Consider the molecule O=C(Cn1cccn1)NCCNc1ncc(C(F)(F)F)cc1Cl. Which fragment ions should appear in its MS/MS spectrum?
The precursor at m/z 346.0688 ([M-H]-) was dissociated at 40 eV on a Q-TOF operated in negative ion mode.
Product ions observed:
Large, 30-100%: [194.995; 238.037]
Medium, 5-30%: [159.017; 174.988]
Small, 0-5%: [174.992; 139.010; 189.003; 202.058; 124.052; 208.002]
Ion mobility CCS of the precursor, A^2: 172.4
